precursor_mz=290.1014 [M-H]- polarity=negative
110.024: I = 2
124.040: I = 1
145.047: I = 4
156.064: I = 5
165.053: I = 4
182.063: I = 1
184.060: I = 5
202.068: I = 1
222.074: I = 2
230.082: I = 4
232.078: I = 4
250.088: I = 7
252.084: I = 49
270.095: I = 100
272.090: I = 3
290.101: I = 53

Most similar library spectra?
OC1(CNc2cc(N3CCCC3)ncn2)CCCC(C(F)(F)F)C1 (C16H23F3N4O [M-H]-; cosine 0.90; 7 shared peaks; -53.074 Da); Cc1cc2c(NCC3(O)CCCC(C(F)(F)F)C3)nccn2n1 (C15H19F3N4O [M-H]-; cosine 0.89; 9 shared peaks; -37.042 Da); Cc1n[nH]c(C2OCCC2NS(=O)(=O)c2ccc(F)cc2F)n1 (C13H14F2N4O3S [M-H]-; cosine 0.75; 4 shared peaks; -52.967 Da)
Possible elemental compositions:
C13H16F3NO3 (+1.5 ppm), C9H15F2N7S (+3.1 ppm), C11H16ClF2N5 (+8.4 ppm); 32 CHNOPSFCl formulas within 10 ppm
What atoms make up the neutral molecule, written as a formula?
C13H16F3NO3
Precursor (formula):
C13H15F3NO3-
Write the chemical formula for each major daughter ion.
270.095 C13H14F2NO3-, 252.084 C13H12F2NO2-, 250.088 C13H13FNO3-
Annotated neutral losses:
FH (hydrogen fluoride) to 270.095
Calculate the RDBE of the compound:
5
Enter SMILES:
O=C(NCC1(O)CCCC(C(F)(F)F)C1)c1ccco1
Which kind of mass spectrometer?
Bruker timsTOF Pro 2
CE:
20/40/60 eV combined
CCS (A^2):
161.3
